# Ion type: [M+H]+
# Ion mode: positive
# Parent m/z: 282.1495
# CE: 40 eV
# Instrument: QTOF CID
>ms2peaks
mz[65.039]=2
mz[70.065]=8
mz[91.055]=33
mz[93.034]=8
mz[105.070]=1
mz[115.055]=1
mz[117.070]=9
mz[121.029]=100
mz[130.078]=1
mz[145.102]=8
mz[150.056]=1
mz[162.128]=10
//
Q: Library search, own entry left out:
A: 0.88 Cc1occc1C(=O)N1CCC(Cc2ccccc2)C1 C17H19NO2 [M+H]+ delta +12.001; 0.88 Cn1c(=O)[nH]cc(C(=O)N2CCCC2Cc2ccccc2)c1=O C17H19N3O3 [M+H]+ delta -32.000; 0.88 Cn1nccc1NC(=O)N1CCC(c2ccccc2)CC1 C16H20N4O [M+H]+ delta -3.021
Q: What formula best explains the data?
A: C18H19NO2
Q: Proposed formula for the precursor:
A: C18H20NO2+
Q: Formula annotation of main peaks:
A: 162.128 C11H16N+, 121.029 C7H5O2+, 91.055 C7H7+
Q: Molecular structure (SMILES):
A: O=C(c1ccccc1O)N1CCCC1Cc1ccccc1
